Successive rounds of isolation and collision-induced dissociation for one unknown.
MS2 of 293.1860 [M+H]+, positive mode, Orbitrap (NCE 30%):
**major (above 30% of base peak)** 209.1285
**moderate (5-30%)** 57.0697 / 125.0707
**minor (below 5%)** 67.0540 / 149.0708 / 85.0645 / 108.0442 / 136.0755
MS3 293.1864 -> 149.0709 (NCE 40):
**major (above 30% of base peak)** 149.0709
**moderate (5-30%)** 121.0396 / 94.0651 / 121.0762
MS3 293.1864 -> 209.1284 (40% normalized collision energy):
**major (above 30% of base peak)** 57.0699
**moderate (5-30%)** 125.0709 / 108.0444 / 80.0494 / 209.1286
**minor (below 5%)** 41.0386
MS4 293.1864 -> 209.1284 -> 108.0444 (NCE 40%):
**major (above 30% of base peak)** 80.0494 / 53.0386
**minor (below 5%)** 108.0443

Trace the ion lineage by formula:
C16H25N2O3+ -(C8H16O2)-> C8H9N2O+
C16H25N2O3+ -(C5H8O)-> C11H17N2O2+ -(C5H11NO)-> C6H6NO+
Question: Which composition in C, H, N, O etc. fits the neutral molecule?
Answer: C16H24N2O3
Question: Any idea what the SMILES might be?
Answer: CC(C)(C)C(=O)NCc1ccnc(OC2CCOCC2)c1
